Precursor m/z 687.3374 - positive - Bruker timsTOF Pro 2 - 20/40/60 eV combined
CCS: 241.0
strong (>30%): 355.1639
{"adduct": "[2M+Na]+", "neutral_mass": "332.1736", "formula": "C18H24N2O4", "fragments": "355.1639 C18H24N2NaO4+"}
